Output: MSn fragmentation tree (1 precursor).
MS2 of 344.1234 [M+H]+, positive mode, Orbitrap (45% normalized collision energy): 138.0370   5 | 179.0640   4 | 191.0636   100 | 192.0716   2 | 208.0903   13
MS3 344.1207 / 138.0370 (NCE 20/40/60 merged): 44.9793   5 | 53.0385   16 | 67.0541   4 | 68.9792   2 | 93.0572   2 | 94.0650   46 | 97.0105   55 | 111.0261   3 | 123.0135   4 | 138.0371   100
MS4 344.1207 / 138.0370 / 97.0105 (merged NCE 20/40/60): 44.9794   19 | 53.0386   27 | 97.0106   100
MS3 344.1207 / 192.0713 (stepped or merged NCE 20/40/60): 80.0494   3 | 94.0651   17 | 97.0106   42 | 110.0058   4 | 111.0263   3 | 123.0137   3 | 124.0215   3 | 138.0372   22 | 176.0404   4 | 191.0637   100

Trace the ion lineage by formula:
C18H19FN3OS+, minus C8H7FNO gives C10H12N2S+
- Molecular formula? C18H18FN3OS
- Tentative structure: Cn1cc(-c2cccs2)nc1CCNC(=O)Cc1ccc(F)cc1
